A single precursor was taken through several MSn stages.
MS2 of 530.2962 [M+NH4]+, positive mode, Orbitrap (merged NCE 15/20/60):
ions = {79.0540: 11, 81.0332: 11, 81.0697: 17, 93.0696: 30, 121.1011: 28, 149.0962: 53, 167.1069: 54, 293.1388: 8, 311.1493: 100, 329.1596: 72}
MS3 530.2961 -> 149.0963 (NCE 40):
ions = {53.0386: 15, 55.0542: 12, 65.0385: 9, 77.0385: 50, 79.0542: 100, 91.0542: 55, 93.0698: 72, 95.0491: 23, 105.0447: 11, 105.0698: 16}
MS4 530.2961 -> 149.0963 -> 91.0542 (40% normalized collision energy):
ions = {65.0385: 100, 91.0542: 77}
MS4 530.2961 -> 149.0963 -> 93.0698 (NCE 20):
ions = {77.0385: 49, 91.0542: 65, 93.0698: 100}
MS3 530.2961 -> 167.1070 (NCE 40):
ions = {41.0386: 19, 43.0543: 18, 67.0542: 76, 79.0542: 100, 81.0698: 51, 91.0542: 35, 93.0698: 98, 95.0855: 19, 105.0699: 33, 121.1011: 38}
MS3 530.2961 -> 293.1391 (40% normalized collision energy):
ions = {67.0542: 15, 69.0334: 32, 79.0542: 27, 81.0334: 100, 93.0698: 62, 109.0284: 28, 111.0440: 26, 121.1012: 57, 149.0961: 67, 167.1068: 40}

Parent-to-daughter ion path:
C26H44NO10+ -(C16H31NO9)-> C10H13O+ -(C3H6O)-> C7H7+
C26H44NO10+ -(C16H31NO9)-> C10H13O+ -(C3H4O)-> C7H9+
C26H44NO10+ -(C16H29NO8)-> C10H15O2+
C26H44NO10+ -(C10H23NO5)-> C16H21O5+
- Empirical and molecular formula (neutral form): C26H40O10
- Structural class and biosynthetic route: Terpenoids > Sesquiterpenoids > Germacrane sesquiterpenoids
- Compound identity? Cuniloside B
- Annotation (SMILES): CC(C)(O)C1CC=C(C(=O)OCC2OC(OC(=O)C3=CCC(C(C)(C)O)CC3)C(O)C(O)C2O)CC1
- Where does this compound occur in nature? Eucalyptus globulus, Eucalyptus polybractea, among others
